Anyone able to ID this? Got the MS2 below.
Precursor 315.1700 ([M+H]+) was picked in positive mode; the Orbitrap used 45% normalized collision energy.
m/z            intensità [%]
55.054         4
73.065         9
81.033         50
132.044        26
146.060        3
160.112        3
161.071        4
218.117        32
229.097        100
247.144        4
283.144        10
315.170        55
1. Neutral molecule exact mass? 314.1630
2. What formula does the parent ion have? C18H23N2O3+
3. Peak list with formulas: 283.144 C17H19N2O2+, 229.097 C13H13N2O2+, 218.117 C13H16NO2+, 132.044 C8H6NO+, 81.033 C5H5O+
4. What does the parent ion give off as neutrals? CH4O (methanol) to 283.144
5. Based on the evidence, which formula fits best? C18H22N2O3
6. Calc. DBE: 9
7. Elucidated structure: COC1CCN(c2ccc(C(=O)NCc3ccco3)cc2)CC1
